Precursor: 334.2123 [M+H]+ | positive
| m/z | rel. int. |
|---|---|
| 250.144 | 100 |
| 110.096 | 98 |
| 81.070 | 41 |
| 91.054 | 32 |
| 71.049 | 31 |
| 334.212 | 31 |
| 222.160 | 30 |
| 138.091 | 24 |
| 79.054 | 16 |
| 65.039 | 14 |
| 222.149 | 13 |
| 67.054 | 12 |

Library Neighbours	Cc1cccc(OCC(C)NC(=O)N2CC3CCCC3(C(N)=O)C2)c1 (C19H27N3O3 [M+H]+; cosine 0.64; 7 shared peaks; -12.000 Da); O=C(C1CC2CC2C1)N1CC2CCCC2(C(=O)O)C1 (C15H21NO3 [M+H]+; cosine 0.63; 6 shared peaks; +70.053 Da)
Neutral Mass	333.2052
Formula	C18H27N3O3
Smiles	C1CCC2(c3nc(C(C)C)no3)CN(CC3(CC(=O)O)CC3)CC12
Instrument	Orbitrap ID-X, MSn scans merged into one pseudo-MS2
Collision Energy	merged NCE 20/40/45/60
